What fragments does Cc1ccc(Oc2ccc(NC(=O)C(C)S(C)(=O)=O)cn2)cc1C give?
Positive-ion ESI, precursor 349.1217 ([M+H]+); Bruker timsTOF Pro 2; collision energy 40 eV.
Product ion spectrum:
mz	height (%)
91.0544	5.2
94.0652	6.8
106.0778	24.1
107.0491	13.7
120.0683	4.1
121.0764	66.6
122.0731	45.8
149.0713	62.8
186.1156	19.1
213.1038	9.2
214.1105	79.6
226.1225	24.2
227.1291	15.6
241.0970	9.2
241.1343	6.7
269.1287	100.0
Ion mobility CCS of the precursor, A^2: 189.3
